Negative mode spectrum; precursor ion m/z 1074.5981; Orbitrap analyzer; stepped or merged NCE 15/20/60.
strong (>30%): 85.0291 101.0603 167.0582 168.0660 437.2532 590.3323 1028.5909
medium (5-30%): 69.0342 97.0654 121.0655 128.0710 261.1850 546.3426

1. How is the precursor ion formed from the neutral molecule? [M+HCOO]-
2. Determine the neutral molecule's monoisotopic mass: 1029.6025
3. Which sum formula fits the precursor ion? C57H88NO18-
4. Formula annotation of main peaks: 1028.5909 C56H86NO16-, 101.0603 C5H9O2-, 85.0291 C4H5O2-, 69.0342 C4H5O-
5. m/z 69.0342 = C4H5O-
6. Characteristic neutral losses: CH2O2 (formic acid from the adduct) to 1028.5909
7. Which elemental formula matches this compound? C56H87NO16
8. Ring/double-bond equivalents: 14
9. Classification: Phenylpropanoids and polyketides > Macrolide lactams
10. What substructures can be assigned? ester, lactone, lactam, ketone, alcohol, methoxy, piperidine
11. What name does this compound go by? Temsirolimus
12. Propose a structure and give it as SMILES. COC1CC2CCC(C)C(O)(O2)C(=O)C(=O)N2CCCCC2C(=O)OC(C(C)CC2CCC(OC(=O)C(C)(CO)CO)C(OC)C2)CC(=O)C(C)C=C(C)C(O)C(OC)C(=O)C(C)CC(C)C=CC=CC=C1C
